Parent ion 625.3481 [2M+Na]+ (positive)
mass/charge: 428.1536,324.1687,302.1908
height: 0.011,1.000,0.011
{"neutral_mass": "301.1790", "formula": "C17H23N3O2", "fragments": "324.1687 C17H23N3NaO2+", "instrument": "Bruker timsTOF Pro 2", "collision_energy": "20/40/60 eV combined", "ccs": "242.7"}
